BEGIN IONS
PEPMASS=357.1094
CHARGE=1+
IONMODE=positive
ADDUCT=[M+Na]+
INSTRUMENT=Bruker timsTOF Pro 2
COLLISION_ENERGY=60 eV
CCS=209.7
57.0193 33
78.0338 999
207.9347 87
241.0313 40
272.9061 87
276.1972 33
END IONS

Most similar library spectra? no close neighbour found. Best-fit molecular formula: C16H19ClN4O2. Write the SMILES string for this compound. Cn1c(CNC(=O)N2CC3C(CO)C3C2)nc2cccc(Cl)c21.
